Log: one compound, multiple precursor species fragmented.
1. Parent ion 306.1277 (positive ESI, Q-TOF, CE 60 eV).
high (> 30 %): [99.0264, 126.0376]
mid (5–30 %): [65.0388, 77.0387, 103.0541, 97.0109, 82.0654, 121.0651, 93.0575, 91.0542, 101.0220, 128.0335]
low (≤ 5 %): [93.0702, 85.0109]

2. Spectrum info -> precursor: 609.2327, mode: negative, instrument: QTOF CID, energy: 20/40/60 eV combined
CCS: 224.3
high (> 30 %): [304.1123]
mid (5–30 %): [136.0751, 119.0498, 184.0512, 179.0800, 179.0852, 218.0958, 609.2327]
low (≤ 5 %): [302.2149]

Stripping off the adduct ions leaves 305.1204 from 306.1277 as [M+H]+, 305.1200 from 609.2327 as [2M-H]-.
FORMULA	C15H19N3O2S
FRAGMENTS	from the [M+H]+ precursor, 126.0376 C6H8NS+; 103.0541 C8H7+; 97.0109 C5H5S+; 77.0387 C6H5+; 65.0388 C5H5+
SMILES	CCc1cnc(CNC(=O)NCCc2ccc(O)cc2)s1
